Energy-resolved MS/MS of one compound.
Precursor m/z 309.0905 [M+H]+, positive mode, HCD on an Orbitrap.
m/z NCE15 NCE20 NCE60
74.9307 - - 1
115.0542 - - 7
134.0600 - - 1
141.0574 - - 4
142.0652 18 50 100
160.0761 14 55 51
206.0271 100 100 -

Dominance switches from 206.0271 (C10H8NO2S+) to 142.0652 (C10H8N+) across the collision energy range.
So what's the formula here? C14H16N2O4S. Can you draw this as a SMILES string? CC(C(=O)O)N(C)S(=O)(=O)Cc1cccc2cccnc12.
